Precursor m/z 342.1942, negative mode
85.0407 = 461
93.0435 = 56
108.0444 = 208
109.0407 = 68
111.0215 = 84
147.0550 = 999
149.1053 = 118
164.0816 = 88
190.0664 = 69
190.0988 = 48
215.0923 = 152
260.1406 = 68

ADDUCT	[M-H]-
FORMULA	C18H25N5O2
PRECURSOR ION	C18H24N5O2-
SMILES	C#CCCC1(CCC(=O)NC(C)c2nc(C3CCCCC3)no2)N=N1
NAME	3-[3-(but-3-yn-1-yl)-3H-diazirin-3-yl]-N-[1-(3-cyclohexyl-1,2,4-oxadiazol-5-yl)ethyl]propanamide
INSTRUMENT	Bruker timsTOF Pro 2
COLLISION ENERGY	40 eV
CCS	190.3
